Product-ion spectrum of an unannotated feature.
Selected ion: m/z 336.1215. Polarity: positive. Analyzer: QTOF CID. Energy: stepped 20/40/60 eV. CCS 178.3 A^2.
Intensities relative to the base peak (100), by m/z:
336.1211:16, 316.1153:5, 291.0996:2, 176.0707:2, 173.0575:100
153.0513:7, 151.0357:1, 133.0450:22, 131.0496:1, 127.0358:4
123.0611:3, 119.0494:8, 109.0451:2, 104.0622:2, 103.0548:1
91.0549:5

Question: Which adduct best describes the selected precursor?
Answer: [M+H]+
Question: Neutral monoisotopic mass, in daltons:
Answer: 335.1133
Question: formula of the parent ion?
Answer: C18H17F3NO2+
Question: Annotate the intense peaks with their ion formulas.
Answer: 316.1153 C18H16F2NO2+, 173.0575 C9H8F3+, 153.0513 C9H7F2+, 133.0450 C9H6F+, 127.0358 C7H5F2+, 119.0494 C8H7O+
Question: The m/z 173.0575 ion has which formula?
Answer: C9H8F3+
Question: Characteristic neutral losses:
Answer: FH (hydrogen fluoride) to 316.1153
Question: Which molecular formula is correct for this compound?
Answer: C18H16F3NO2
Question: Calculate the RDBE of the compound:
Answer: 10
Question: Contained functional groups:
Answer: amide; benzene ring; trifluoromethyl
Question: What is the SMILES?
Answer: Cc1cc(C(F)(F)F)ccc1CNC(=O)C1COc2ccccc21
